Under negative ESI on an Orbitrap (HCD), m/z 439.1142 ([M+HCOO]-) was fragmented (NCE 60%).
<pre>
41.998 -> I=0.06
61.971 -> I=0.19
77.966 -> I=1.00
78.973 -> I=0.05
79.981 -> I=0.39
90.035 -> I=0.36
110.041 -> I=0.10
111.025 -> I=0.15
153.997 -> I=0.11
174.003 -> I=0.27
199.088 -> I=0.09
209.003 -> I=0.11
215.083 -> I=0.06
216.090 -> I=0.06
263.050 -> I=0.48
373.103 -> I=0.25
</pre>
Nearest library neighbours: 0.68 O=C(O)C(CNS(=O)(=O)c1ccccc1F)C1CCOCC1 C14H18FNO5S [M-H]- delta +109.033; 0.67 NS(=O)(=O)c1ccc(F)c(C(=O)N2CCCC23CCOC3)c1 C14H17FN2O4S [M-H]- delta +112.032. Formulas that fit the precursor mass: C16H25Cl2FN4S (-0.3 ppm), C19H20F2N2O3S (-0.7 ppm), C21H24ClFO2S (-2.4 ppm); 92 CHNOPSFCl formulas within 5 ppm. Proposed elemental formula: C19H20F2N2O3S. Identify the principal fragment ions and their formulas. 263.050 C12H11N2O3S-; 79.981 H2NO2S-; 77.966 NO2S-. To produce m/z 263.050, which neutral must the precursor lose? C8H10F2O2. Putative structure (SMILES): NS(=O)(=O)c1cc(C(=O)N2CCCCC2Cc2ccc(F)cc2)ccc1F.
